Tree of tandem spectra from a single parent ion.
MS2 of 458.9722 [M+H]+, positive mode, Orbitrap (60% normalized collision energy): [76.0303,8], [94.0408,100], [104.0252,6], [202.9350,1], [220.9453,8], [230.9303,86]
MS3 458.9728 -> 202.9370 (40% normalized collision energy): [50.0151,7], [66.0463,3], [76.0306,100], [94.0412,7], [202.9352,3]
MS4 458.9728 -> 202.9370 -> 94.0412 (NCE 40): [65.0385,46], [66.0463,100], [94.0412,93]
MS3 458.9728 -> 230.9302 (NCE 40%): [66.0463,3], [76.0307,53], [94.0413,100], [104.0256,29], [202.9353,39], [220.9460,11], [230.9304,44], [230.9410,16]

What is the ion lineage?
C20H12IO5+ -(C13H8O4)-> C7H4IO+
What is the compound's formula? C20H11IO5. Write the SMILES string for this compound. O=C(Oc1c(-c2ccco2)oc2ccccc2c1=O)c1ccccc1I. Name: [2-(furan-2-yl)-4-oxochromen-3-yl] 2-iodobenzoate.
